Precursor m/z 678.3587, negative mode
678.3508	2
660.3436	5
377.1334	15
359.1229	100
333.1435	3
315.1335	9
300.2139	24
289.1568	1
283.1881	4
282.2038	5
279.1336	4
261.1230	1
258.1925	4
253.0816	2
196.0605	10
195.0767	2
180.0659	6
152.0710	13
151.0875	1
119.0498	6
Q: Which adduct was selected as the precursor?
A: [M-H]-
Q: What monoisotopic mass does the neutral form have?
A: 679.3653
Q: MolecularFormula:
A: C30H49N9O9
Q: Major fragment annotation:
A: 300.2139 C12H26N7O2-, 258.1925 C11H24N5O2-, 180.0659 C9H10NO3-, 152.0710 C8H10NO2-, 119.0498 C8H7O-
Q: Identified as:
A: Thymopentin
Q: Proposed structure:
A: CC(C)C(NC(=O)C(CC(=O)O)NC(=O)C(CCCCN)NC(=O)C(N)CCCN=C(N)N)C(=O)NC(Cc1ccc(O)cc1)C(=O)O
Q: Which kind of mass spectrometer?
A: Orbitrap ID-X
Q: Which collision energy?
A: NCE 30%
